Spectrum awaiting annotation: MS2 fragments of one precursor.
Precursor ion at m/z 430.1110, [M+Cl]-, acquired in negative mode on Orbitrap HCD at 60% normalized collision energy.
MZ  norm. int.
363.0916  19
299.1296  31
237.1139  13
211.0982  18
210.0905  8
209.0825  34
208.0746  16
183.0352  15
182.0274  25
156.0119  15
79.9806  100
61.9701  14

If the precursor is [M+Cl]-, then M = 430.1110 - 34.9694 = 395.1416 Da.
Mass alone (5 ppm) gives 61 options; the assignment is C20H21N5O2S, error 0.0 ppm, RDBE 13.
How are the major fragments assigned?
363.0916 C19H15N4O2S-, loss of CH6ClN
299.1296 C19H15N4-, loss of CH6ClNO2S
237.1139 C14H13N4-, loss of C6H8ClNO2S
211.0982 C12H11N4-, loss of C8H10ClNO2S
210.0905 C12H10N4-, loss of C8H11ClNO2S
209.0825 C12H9N4-, loss of C8H12ClNO2S
208.0746 C12H8N4-, loss of C8H13ClNO2S
79.9806 H2NO2S-, loss of C20H19ClN4
61.9701 NOS-, loss of C20H21ClN4O
Which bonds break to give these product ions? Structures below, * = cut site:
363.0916 *C(Nc1nc(-c2cccnc2)nc2c1CCC2)c1cccc(S(*)(=O)=O)c1
299.1296 *c1cccc(C(*)Nc2nc(-c3cccnc3)nc3c2CCC3)c1
237.1139 *C(C)Nc1nc(-c2cccnc2)nc2c1CCC2
211.0982 *Nc1nc(-c2cccnc2)nc2c1CCC2
This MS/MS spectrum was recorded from CC(Nc1nc(-c2cccnc2)nc2c1CCC2)c1cccc(S(N)(=O)=O)c1, which has the formula C20H21N5O2S.
